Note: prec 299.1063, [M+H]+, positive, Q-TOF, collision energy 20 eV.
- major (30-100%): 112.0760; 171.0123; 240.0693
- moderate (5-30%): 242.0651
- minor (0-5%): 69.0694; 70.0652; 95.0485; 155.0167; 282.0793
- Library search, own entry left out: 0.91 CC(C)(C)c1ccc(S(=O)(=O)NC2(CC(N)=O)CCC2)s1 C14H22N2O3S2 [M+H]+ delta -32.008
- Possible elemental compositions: C13H18N2O4S (+1.0 ppm), C11H20F2N2OS2 (+1.7 ppm), C16H17F3S (-4.3 ppm), C18H15FO3 (-5.0 ppm), C17H10N6 (+7.8 ppm); 46 CHNOPSFCl formulas within 10 ppm
- Formula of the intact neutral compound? C13H18N2O4S
- Which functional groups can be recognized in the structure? amide, methoxy, sulfonamide, benzene ring
- Name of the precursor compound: 2-[1-(4-methoxybenzenesulfonamido)cyclobutyl]acetamide
- 2D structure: COc1ccc(S(=O)(=O)NC2(CC(N)=O)CCC2)cc1
